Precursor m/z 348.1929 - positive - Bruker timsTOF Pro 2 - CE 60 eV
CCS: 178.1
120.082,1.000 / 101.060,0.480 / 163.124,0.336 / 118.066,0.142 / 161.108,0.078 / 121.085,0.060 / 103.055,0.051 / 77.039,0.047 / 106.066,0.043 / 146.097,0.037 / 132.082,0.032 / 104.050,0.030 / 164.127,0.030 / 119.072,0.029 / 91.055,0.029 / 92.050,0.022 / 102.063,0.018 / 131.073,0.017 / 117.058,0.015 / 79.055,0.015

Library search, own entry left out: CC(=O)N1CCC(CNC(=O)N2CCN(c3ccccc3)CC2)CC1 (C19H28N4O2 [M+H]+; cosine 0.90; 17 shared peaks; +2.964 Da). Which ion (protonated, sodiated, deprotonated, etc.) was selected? [M+H]+. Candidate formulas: C21H24F3N (-1.3 ppm), C18H25N3O4 (+3.2 ppm), C18H25F4NO (-4.6 ppm), C13H23F2N7O2 (-7.2 ppm); 34 CHNOPSFCl formulas within 10 ppm. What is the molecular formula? C18H25N3O4. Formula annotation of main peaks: 163.124 C10H15N2+, 161.108 C10H13N2+, 120.082 C8H10N+, 118.066 C8H8N+, 101.060 C5H9O2+. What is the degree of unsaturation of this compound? 8. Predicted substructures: amide; aniline nitrogen; benzene ring; piperazine. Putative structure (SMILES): CC1OCCOC1C(=O)NCC(=O)N1CCN(c2ccccc2)CC1.
